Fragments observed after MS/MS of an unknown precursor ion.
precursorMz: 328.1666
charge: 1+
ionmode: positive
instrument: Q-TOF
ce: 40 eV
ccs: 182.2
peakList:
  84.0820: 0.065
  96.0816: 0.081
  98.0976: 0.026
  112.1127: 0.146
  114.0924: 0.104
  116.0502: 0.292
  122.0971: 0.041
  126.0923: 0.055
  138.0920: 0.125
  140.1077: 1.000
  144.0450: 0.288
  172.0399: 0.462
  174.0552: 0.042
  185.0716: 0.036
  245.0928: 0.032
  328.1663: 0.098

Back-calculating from [M+H]+, 328.1666 - 1.0073 yields a neutral mass of 327.1593 Da.
Candidates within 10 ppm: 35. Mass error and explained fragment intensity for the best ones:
C11H21N9OS +1.1 ppm, 99%
C18H21N3O3 +3.2 ppm, 100%
C13H22ClN7O +5.8 ppm, 88%
C12H22N7O2P +6.3 ppm, 82%
C13H19F2N7O -7.9 ppm, 98%
Top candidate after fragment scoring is C18H21N3O3 at +3.2 ppm with RDBE 10.
Fragments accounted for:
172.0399 C10H6NO2+, loss of C8H16N2O
144.0450 C9H6NO+, loss of C9H16N2O2
140.1077 C8H14NO+, loss of C10H8N2O2
138.0920 C8H12NO+, loss of C10H10N2O2
116.0502 C8H6N+, loss of C10H16N2O3
114.0924 C6H12NO+, loss of C12H10N2O2
112.1127 C7H14N+, loss of C11H8N2O3
96.0816 C6H10N+, loss of C12H12N2O3
84.0820 C5H10N+, loss of C13H12N2O3
Q: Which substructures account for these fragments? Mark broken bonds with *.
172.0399 *C(=O)c1cc(O)nc2ccccc12
144.0450 *c1cc(O)nc2ccccc12
140.1077 *CC1CN2CCCC2CO1
138.0920 *CC1CN2CCCC2CO1
Identified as O=C(NCC1CN2CCCC2CO1)c1cc(O)nc2ccccc12 (molecular formula C18H21N3O3).
